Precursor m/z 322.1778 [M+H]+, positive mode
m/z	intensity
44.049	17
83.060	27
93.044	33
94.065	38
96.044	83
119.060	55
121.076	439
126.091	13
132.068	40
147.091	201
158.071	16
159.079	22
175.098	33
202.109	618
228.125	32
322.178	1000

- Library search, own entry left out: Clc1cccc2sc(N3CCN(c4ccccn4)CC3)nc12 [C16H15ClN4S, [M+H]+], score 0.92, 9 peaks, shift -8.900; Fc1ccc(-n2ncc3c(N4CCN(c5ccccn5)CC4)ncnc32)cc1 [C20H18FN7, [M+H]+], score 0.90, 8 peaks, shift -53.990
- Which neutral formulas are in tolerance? C17H19N7 (+1.0 ppm), C13H24FN3O5 (+1.6 ppm), C16H29ClFNS (+3.7 ppm), C16H24ClN5 (-4.7 ppm); 12 CHNOPSFCl formulas within 5 ppm
- Which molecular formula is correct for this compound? C17H19N7
- Exercise: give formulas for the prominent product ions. 202.109 C10H12N5+; 147.091 C9H11N2+; 121.076 C7H9N2+
- Annotation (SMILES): Cc1cnn(-c2cc(N3CCN(c4ccccn4)CC3)ncn2)c1
- Which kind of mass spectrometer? Orbitrap ID-X
- CE: stepped or merged NCE 20/45/60
